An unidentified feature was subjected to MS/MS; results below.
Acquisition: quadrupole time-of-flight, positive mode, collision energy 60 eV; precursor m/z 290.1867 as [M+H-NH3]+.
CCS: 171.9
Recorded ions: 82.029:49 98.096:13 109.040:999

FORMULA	C16H26N4O2
SMILES	Cc1c(C(=O)N(CC(N)=O)C2CCCC2)cnn1C(C)(C)C
